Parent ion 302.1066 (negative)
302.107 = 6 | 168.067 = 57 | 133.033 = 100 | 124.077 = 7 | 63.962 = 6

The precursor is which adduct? [M-H]-
Molecular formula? C13H21NO5S
Which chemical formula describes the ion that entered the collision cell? C13H20NO5S-
Moieties: carboxylic acid, amide, sulfone, pyrrolidine
Propose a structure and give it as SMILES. O=C(O)C1CCN(C(=O)CCS(=O)(=O)C2CCCC2)C1
Which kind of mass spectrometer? Bruker timsTOF Pro 2
Collision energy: stepped 20/40/60 eV
Collision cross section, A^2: 188.8
